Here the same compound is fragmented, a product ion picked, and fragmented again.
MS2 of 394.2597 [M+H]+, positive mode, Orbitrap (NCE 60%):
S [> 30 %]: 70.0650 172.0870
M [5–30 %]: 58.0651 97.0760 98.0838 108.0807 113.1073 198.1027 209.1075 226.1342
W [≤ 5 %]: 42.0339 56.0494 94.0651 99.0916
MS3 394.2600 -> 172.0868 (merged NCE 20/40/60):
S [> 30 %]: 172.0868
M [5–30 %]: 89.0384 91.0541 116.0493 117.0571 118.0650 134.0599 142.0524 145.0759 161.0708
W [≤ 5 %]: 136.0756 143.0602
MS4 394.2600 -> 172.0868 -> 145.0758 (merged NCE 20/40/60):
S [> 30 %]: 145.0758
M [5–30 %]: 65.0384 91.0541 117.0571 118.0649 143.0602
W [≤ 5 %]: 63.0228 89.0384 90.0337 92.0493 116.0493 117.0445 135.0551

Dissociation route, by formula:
C23H32N5O+ -(C13H22N2O)-> C10H10N3+ -(CHN)-> C9H9N2+
FORMULA	C23H31N5O
SMILES	CN1CCN(CC#CCOC2CCN(c3nc4c(cc3C#N)CCC4)CC2)CC1
